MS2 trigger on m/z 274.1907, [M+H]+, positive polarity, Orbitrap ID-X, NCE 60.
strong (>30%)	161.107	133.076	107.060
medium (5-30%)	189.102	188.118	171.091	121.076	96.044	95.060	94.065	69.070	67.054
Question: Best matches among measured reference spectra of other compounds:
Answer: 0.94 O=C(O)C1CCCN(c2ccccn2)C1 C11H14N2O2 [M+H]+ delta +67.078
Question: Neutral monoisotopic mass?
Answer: 273.1841
Question: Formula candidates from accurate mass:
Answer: C11H23F4N3 (+2.2 ppm), C16H23N3O (-2.5 ppm), C9H20FN9 (+3.1 ppm)
Question: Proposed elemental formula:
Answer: C16H23N3O
Question: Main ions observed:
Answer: 161.107 C10H13N2+; 133.076 C8H9N2+; 121.076 C7H9N2+; 107.060 C6H7N2+; 96.044 C5H6NO+
Question: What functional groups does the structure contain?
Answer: amide; pyridine; piperidine
Question: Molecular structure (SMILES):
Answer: O=C(NC1CCCC1)C1CCCN(c2ccccn2)C1
